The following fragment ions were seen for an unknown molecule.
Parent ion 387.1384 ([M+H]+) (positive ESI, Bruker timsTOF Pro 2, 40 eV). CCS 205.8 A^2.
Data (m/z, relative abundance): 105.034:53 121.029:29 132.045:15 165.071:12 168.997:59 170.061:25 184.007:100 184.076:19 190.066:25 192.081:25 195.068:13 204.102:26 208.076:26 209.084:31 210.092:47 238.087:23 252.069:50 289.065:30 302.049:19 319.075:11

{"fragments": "289.065 C14H13N2O3S+; 252.069 C12H14NO3S+; 210.092 C14H12NO+; 208.076 C14H10NO+; 190.066 C14H8N+; 184.007 C7H6NO3S+; 168.997 C7H5O3S+; 105.034 C7H5O+", "diagnostic_ions": "105.034 = benzoyl", "formula": "C20H22N2O4S", "groups": "amide; sulfonamide; benzene ring", "smiles": "O=C(Nc1ccc2c(c1)COC2)c1cccc(S(=O)(=O)NC2CCCC2)c1"}
